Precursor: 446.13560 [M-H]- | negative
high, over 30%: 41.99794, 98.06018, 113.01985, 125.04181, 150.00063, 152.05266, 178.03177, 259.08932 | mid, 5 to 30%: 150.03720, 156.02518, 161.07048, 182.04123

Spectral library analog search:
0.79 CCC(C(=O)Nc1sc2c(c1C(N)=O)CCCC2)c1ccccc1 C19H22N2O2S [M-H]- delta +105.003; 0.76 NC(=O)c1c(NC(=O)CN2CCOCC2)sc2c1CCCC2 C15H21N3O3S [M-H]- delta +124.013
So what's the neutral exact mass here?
447.1428
Neutral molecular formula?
C22H23F2N3O3S
What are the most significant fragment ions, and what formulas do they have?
41.99794 CNO-
What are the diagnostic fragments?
41.99794 = cyanate
What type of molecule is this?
Benzoyl derivatives
Structure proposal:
NC(=O)c1c(NC(=O)C2CCCN(C(=O)c3cc(F)cc(F)c3)C2)sc2c1CCCC2
Which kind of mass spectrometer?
Orbitrap ID-X
Energy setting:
NCE 60%
